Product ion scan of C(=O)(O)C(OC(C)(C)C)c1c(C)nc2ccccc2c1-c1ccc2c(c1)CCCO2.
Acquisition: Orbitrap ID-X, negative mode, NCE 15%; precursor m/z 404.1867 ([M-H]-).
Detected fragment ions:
peaks = {274.123: (11, "C19H16NO-"), 303.125: (100, "C20H17NO2-")}
